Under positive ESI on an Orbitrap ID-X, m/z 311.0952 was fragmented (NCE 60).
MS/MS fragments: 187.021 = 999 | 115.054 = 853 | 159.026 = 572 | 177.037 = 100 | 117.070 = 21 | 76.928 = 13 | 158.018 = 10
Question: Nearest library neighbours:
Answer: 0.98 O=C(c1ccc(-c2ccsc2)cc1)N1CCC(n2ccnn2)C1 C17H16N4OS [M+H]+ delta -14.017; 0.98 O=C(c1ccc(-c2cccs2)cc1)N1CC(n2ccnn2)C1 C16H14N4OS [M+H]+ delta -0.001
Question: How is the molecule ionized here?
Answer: [M+H]+
Question: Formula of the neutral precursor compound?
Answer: C16H14N4OS
Question: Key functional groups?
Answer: amide, benzene ring, thiophene
Question: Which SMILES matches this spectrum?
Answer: C1(n2nccn2)CN(C(=O)c2ccc(-c3ccsc3)cc2)C1
